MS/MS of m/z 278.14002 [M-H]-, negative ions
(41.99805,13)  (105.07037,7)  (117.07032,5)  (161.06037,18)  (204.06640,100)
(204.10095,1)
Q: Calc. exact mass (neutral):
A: 279.1471
Q: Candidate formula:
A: C15H21NO4
Q: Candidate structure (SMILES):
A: Cc1cccc(CC(NC(=O)OC(C)(C)C)C(=O)O)c1
Q: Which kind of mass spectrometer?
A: Orbitrap ID-X
Q: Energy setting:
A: merged NCE 15/20/60
